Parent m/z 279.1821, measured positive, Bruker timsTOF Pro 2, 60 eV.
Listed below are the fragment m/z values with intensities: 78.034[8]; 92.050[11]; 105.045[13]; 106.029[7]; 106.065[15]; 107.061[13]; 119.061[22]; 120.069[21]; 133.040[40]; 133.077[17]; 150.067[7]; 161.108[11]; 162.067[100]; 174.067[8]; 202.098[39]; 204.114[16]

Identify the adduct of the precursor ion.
[M+H]+
Predicted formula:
C14H22N4O2
Name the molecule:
3-(1-hydroxypropan-2-yl)-1-{[6-(pyrrolidin-1-yl)pyridin-3-yl]methyl}urea
Compound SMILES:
C1CCN(c2ccc(CNC(=O)NC(C)CO)cn2)C1
